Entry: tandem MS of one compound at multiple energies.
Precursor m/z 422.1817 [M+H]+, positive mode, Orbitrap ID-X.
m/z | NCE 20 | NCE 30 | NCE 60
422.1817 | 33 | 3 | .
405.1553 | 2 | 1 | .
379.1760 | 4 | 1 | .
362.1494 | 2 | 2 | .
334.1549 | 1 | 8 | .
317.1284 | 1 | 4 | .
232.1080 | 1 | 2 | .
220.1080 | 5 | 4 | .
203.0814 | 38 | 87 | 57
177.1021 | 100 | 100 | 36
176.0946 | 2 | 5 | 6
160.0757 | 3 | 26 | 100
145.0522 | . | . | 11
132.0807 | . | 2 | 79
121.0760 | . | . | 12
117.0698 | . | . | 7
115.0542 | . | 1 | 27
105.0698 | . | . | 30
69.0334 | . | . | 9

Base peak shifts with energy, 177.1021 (C10H13N2O+) first, then 160.0757 (C10H10NO+) at the top of the ramp.
Product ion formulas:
203.0814 C11H11N2O2+, 177.1021 C10H13N2O+, 160.0757 C10H10NO+, 145.0522 C9H7NO+, 132.0807 C9H10N+, 121.0760 C7H9N2+, 115.0542 C9H7+, 105.0698 C8H9+
Elemental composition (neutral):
C22H23N5O4
Tentative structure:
CC1(c2ccc(CNC(=O)Nc3ccc(N4CCCC4=O)cc3)cc2)NC(=O)NC1=O
